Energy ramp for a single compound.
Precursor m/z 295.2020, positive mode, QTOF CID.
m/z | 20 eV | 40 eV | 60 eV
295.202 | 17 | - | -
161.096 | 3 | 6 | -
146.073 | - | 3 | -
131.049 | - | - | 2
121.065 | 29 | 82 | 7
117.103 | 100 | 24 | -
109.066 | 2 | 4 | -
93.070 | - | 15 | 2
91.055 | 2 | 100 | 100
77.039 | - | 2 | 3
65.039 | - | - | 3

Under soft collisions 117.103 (C5H13N2O+) leads; under hard collisions 91.055 (C7H7+) leads.
1. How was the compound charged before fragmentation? [M+H]+
2. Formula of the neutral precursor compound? C16H26N2O3
3. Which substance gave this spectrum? 2-({1-hydroxy-2-[(2-methoxyphenyl)methyl]propan-2-yl}amino)-N-(propan-2-yl)acetamide
4. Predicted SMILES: COc1ccccc1CC(C)(CO)NCC(=O)NC(C)C
